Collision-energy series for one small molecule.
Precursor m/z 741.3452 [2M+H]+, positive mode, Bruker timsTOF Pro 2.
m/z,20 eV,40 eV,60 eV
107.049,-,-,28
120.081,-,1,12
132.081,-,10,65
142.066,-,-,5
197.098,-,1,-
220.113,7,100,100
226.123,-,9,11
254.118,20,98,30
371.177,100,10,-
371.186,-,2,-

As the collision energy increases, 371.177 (C24H23N2O2+) gives way to 220.113 (C16H14N+) as the dominant ion.
formula: C24H22N2O2
smiles: O=C(COc1ccccc1)NCC(c1ccccc1)c1c[nH]c2ccccc12
